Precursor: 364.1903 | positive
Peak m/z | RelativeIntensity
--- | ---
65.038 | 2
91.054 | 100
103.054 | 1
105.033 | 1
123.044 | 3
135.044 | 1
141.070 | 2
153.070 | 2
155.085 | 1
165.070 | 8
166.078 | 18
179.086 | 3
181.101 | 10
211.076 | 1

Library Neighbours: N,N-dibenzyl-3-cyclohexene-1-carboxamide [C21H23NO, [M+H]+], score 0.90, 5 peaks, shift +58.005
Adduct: [M+H]+
Neutral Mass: 363.1834
Candidate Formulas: C15H29N3O5S (+0.6 ppm), C23H25NO3 (-1.2 ppm), C15H27ClFN5O2 (-1.9 ppm), C18H28F3NOS (-3.7 ppm); 25 CHNOPSFCl formulas within 5 ppm
Formula: C23H25NO3
Smiles: OCCNCc1ccc(OCc2ccccc2)c(OCc2ccccc2)c1
Name: 2-((3,4-Bis(benzyloxy)benzyl)amino)ethan-1-ol
Instrument: Orbitrap ID-X
Collision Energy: 60% (normalized)
